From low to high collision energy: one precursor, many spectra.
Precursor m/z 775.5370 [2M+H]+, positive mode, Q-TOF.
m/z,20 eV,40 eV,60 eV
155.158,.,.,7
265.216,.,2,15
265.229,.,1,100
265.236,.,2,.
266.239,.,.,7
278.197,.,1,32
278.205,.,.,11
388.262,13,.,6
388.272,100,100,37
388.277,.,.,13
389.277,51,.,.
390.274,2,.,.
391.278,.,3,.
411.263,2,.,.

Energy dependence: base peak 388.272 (C21H34N5O2+) at low CE -> 265.229 (C16H29N2O+) at high CE.
Can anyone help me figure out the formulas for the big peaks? 388.272 C21H34N5O2+; 278.197 C14H24N5O+; 265.229 C16H29N2O+
Formula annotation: C21H33N5O2
Annotation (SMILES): Cc1n[nH]c(CC(=O)N2CCCC(C3CCN(C(=O)C4CCCCC4)C3)C2)n1
